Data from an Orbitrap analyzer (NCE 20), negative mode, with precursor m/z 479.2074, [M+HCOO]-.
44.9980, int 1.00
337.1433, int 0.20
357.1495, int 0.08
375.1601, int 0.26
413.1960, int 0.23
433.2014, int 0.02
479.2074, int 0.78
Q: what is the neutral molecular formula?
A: C24H31FO6
Q: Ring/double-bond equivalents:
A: 9
Q: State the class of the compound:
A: Steroids and steroid derivatives / Hydroxysteroids
Q: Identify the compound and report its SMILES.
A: O=C(CO)C12OC(C)(C)OC1CC1C3CCC4=CC(=O)C=CC4(C)C3(F)C(O)CC12C
Q: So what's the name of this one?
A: Triamcinolone acetonide
